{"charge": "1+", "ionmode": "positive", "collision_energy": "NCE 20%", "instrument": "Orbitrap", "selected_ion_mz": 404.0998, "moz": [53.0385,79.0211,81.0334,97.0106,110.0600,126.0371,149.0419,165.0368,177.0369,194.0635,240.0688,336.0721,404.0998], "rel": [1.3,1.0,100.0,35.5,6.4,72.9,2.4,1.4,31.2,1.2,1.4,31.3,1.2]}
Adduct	[M+H]+
Fragments	126.0371 C6H8NS+; 97.0106 C5H5S+; 81.0334 C5H5O+
Formula	C20H21NO4S2
Groups	amide, benzene ring, furan, thiophene
Smiles	CS(=O)(=O)c1ccc(CCC(=O)N(Cc2ccsc2)Cc2ccco2)cc1
